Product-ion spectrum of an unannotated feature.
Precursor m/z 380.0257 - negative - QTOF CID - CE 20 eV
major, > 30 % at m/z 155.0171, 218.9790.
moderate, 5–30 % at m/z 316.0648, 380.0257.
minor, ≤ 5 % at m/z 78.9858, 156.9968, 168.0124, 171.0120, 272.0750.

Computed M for [M-H]-: 380.0257 + 1.0073 = 381.0330
Only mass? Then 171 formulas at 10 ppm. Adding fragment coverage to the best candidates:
C9H10ClF2N9O2S -1.3 ppm, 99%
C18H12N3O3PS -1.9 ppm, 99%
C16H15NO6S2 -2.9 ppm, 100%
Taking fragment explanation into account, C16H15NO6S2 ranks highest (-2.9 ppm; RDBE 10).
Working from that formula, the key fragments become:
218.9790 C7H7O4S2-, loss of C9H7NO2
155.0171 C7H7O2S-, loss of C9H7NO4S
78.9858 CH3O2S-, loss of C15H11NO4S
Record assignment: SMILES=CS(=O)(=O)c1ccccc1S(=O)(=O)N1c2ccccc2CC1C(=O)O; formula=C16H15NO6S2
